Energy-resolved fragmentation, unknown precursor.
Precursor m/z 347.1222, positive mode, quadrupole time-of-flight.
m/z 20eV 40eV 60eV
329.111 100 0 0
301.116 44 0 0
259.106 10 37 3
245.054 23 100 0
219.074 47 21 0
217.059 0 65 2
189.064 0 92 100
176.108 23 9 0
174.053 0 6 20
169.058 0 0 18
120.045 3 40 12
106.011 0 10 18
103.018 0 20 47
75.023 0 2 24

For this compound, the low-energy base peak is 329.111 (C15H16F3N2O3+) and the high-energy base peak is 189.064 (C8H8F3N2+).
1. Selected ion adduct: [M+H]+
2. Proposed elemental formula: C15H17F3N2O4
3. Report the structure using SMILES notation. CC(C)(CC(=O)Nc1ccc(C(=O)NCC(F)(F)F)cc1)C(=O)O
